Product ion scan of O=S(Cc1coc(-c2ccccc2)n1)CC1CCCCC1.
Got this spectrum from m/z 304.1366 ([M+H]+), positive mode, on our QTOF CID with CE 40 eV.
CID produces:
Tall (over 30%):
103.0546
Medium (5 to 30%):
104.0498, 130.0656, 158.0606, 159.0685
Short (up to 5%):
77.0385, 95.0857
CCS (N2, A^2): 174.4
